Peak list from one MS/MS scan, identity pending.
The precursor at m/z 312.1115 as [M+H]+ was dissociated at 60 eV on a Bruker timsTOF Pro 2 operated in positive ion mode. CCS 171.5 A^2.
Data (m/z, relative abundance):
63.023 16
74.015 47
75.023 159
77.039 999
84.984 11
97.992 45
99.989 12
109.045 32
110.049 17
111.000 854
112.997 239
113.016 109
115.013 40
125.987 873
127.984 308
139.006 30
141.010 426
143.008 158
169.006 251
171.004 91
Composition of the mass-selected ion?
C14H19ClN3O3+
Which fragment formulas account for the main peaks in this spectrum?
169.006 C8H6ClO2+, 141.010 C7H6ClO+, 111.000 C6H4Cl+, 77.039 C6H5+, 75.023 C6H3+
Note: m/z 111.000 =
C6H4Cl+
The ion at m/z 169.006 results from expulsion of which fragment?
C6H13N3O
Do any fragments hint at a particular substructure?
77.039 = phenyl
MolecularFormula:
C14H18ClN3O3
Unsaturation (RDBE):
7
Moieties:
amide, methoxy, urea, benzene ring, piperidine, aryl chloride
Inferred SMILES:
COc1cc(C(=O)N2CCC(NC(N)=O)CC2)ccc1Cl
